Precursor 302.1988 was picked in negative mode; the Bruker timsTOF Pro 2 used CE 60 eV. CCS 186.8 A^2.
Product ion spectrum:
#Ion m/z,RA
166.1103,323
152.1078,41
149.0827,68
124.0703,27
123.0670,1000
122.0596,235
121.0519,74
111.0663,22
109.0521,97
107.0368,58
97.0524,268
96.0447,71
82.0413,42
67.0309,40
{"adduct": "[M-H]-", "formula": "C16H25N5O", "smiles": "Cc1n[nH]c(N2CCN(C(=O)CC3CC4CCC3C4)CC2)n1"}
